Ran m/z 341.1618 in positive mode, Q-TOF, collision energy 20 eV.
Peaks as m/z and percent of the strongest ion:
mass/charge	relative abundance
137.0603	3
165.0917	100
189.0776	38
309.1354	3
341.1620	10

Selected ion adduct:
[M+H]+
Formula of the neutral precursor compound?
C18H20N4O3
Q: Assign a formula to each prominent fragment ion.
189.0776 C9H9N4O+; 165.0917 C10H13O2+
Annotated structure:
CCOc1cc(CNc2cc(-c3nc(C)no3)ccn2)ccc1OC
